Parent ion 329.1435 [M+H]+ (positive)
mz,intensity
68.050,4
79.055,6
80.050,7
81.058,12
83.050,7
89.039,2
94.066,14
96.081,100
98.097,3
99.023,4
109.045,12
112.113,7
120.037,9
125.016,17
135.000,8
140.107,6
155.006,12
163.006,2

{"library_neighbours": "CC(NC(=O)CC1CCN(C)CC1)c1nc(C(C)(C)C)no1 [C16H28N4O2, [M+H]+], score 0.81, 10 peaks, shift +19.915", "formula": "C16H22ClFN2O2", "fragments": "125.016 C7H6Cl+; 96.081 C6H10N+; 94.066 C6H8N+", "smiles": "c1ccc(Cl)c(F)c1C(CO)NC(=O)CC1CCN(C)CC1", "instrument": "Bruker timsTOF Pro 2", "collision_energy": "60 eV", "ccs": "174.1"}
